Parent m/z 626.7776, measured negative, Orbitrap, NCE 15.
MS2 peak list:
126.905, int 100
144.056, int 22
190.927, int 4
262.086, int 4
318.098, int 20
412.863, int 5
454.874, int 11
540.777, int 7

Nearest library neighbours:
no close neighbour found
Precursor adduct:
[M-H]-
Monoisotopic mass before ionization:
627.7853
Which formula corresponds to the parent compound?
C12H11I3N2O4
Loss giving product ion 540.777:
C3H2O3
What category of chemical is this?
Benzenoids > Benzene and substituted derivatives > Benzoic acids and derivatives
Q: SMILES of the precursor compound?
CC(=O)Nc1c(I)c(C(=O)O)c(I)c(N(C)C(C)=O)c1I
Molecule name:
Metrizoic acid
